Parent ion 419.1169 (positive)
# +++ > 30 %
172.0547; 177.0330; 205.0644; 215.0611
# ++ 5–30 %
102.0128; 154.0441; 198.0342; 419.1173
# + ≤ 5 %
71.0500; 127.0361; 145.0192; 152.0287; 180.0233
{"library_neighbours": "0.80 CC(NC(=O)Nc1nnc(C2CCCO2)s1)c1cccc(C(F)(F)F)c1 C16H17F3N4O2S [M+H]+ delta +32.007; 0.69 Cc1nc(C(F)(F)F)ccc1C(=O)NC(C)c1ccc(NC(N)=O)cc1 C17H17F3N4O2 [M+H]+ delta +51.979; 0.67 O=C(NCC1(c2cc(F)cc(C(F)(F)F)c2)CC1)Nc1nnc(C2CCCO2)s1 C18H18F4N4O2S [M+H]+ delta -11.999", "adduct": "[M+H]+", "formula": "C17H18F4N4O2S", "fragments": "102.0128 C2H4N3S+; 71.0500 C4H7O+", "smiles": "CC(C)(NC(=O)Nc1nnc(C2CCCO2)s1)c1ccc(F)c(C(F)(F)F)c1", "instrument": "Bruker timsTOF Pro 2", "collision_energy": "stepped 20/40/60 eV", "ccs": "191.5"}
